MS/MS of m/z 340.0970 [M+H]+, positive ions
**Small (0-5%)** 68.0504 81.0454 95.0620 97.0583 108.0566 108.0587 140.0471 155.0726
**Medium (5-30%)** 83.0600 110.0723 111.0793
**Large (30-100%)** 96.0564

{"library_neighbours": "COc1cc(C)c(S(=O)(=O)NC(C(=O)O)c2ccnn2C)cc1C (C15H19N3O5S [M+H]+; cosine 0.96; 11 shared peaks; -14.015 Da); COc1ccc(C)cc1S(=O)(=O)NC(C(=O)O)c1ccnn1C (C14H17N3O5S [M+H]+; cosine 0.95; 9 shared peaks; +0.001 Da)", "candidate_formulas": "C17H16F3NOS (-2.2 ppm), C14H17N3O5S (+2.5 ppm), C16H14N5O2P (+3.6 ppm), C15H10FN7O2 (+5.1 ppm), C14H14FN3O6 (+9.0 ppm); 84 CHNOPSFCl formulas within 10 ppm", "formula": "C14H17N3O5S", "fragments": "110.0723 C5H8N3+; 96.0564 C4H6N3+; 83.0600 C4H7N2+", "rdbe": "8", "smiles": "CCOc1ccc(S(=O)(=O)NC(C(=O)O)c2ccnn2C)cc1", "name": "2-(4-ethoxybenzenesulfonamido)-2-(1-methyl-1H-pyrazol-5-yl)acetic acid", "instrument": "Bruker timsTOF Pro 2", "collision_energy": "40 eV", "ccs": "181.6"}
